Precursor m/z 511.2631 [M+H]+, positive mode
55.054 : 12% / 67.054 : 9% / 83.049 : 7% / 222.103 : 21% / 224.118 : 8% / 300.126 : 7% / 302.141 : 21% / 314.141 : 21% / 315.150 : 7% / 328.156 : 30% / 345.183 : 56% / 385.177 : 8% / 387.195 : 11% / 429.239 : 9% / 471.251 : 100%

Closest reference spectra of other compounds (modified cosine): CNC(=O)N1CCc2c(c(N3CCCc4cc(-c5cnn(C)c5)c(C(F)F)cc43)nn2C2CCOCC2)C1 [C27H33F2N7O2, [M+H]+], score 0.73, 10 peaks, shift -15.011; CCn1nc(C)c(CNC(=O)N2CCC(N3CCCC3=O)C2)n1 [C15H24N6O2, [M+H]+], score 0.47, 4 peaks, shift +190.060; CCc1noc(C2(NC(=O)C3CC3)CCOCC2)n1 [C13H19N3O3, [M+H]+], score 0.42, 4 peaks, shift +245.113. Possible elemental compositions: C27H32F2N6O2 (+0.7 ppm), C23H37F3N2O7 (+1.1 ppm), C22H35F5N6S (-1.1 ppm), C22H40F6N2S2 (+4.1 ppm), C20H35N10O4P (-4.3 ppm); 125 CHNOPSFCl formulas within 5 ppm. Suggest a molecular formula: C27H32F2N6O2. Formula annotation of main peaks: 471.251 C27H31N6O2+, 429.239 C25H29N6O+, 222.103 C14H12N3+, 67.054 C5H7+, 55.054 C4H7+. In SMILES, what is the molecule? CC(=O)N1CCc2c(c(N3CCCc4cc(-c5cnn(C)c5)c(C(F)F)cc43)nn2C2CCOCC2)C1. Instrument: Orbitrap ID-X. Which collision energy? NCE 20/30/60 merged.
